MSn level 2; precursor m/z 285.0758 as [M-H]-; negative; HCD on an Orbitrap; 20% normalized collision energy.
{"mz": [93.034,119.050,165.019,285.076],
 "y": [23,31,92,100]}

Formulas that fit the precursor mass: C10H15N4O4P (-0.1 ppm), C11H23ClO2S2 (+1.0 ppm), C10H7FN10 (-2.9 ppm), C16H14O5 (-3.7 ppm); 21 CHNOPSFCl formulas within 5 ppm. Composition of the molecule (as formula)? C16H14O5. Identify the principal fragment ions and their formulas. 165.019 C8H5O4-, 119.050 C8H7O-, 93.034 C6H5O-. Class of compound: Flavonoids / O-methylated flavonoids. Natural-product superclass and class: Shikimates and Phenylpropanoids > Flavonoids > Flavanones. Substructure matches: ketone; phenol; methoxy; benzene ring. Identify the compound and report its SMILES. COc1cc(O)c2c(c1)OC(c1ccc(O)cc1)CC2=O. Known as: Sakuranetin.
